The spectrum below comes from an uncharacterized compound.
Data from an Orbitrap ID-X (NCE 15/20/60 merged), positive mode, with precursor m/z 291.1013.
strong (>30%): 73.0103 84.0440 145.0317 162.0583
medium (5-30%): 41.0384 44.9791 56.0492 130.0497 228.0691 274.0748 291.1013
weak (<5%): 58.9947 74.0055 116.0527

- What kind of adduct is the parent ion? [M+H]+
- Mass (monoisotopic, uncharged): 290.0936
- Can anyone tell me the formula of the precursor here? C11H19N2O5S+
- Note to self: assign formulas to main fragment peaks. 162.0583 C6H12NO2S+, 145.0317 C6H9O2S+, 130.0497 C5H8NO3+, 84.0440 C4H6NO+, 73.0103 C3H5S+, 56.0492 C3H6N+, 44.9791 CHS+, 41.0384 C3H5+
- m/z 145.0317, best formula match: C6H9O2S+
- Which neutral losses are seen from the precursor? C5H7NO3 (pyroglutamic acid) to 162.0583
- Formula: C11H18N2O5S
- Double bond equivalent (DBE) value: 4
- What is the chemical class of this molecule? Organic acids and derivatives > Carboxylic acids and derivatives
- Structural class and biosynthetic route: Amino acids and Peptides / Small peptides / Dipeptides
- Does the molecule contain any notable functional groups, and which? carboxylic acid, amide, primary amine, thioether
- Structure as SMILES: C=CCSCC(NC(=O)CCC(N)C(=O)O)C(=O)O
- Record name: gamma-Glutamyl-S-allylcysteine
- Dominant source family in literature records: Amaryllidaceae
